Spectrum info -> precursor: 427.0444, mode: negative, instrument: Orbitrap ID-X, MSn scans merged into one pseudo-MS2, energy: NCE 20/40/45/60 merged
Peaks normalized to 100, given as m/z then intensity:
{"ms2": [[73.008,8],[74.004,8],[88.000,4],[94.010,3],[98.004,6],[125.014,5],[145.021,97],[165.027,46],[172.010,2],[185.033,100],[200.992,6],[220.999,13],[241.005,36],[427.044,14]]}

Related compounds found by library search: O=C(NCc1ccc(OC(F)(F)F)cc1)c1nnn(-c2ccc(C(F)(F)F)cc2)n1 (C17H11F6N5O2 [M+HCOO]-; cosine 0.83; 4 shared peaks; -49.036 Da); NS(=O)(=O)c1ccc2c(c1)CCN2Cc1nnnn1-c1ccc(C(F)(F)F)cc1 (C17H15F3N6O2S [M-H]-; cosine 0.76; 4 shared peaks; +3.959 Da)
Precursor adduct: [M-H]-
Possible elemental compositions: C17H14F6O4S (-0.1 ppm), C12H16Cl2F2N8OS (+0.9 ppm), C16H16N2O10S (-2.1 ppm), C18H10F6N4S (-3.2 ppm), C20H16N2O5S2 (+3.8 ppm); 165 CHNOPSFCl formulas within 5 ppm
What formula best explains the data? C18H10F6N4S
Report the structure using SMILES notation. FC(F)(F)c1ccc(Nc2nc(-c3c(C(F)(F)F)nc4ccccn34)cs2)cc1
Library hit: Antitumor Compound 1
